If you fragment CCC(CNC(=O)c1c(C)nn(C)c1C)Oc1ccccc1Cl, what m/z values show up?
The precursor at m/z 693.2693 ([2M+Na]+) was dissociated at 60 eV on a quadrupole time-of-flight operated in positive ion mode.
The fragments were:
peak_mz: [137.0694, 137.0722, 172.1127, 230.1271, 358.1290]
RelativeIntensity: [5, 8, 4, 27, 100]
label: [null, null, null, "C11H17N3NaO+", "C17H22ClN3NaO2+"]
Ion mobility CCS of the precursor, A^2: 247.1
